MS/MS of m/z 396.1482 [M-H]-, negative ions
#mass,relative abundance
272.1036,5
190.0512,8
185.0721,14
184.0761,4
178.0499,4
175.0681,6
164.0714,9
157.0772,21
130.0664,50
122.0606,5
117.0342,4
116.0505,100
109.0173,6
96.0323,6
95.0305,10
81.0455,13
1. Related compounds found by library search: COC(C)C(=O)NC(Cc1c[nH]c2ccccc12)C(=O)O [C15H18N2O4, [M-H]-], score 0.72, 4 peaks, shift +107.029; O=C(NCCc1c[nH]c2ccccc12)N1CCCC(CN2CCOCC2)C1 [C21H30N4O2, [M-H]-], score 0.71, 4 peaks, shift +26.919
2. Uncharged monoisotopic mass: 397.1550
3. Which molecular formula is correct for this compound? C20H20FN5O3
4. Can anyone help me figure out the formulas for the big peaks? 190.0512 C10H8NO3-; 175.0681 C10H8FN2-; 164.0714 C9H10NO2-; 157.0772 C10H9N2-; 122.0606 C7H8NO-; 116.0505 C8H6N-; 95.0305 C6H4F-; 81.0455 C4H5N2-
5. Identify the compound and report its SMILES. Cc1c(NC(=O)C2CC(=O)N(Cc3ccco3)C2)nnn1Cc1ccccc1F
6. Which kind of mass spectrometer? Bruker timsTOF Pro 2
7. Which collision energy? 40 eV
8. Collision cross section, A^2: 200.8
